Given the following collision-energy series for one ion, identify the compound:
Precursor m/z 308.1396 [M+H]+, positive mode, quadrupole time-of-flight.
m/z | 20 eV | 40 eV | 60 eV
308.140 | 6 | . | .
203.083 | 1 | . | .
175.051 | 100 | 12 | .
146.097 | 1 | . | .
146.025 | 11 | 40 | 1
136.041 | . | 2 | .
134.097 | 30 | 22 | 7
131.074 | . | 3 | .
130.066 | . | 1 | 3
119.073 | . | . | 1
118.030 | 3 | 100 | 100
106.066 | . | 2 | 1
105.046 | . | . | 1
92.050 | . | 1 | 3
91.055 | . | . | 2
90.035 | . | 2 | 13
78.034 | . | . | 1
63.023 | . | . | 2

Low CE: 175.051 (C9H7N2O2+) most intense. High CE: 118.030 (C7H4NO+) most intense.
Determine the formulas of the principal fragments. 175.051 C9H7N2O2+, 146.025 C8H4NO2+, 134.097 C9H12N+, 118.030 C7H4NO+, 90.035 C6H4N+. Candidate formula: C18H17N3O2. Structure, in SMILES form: CC1(C)CN(C(=O)c2nccc3occc23)C1c1cccnc1.
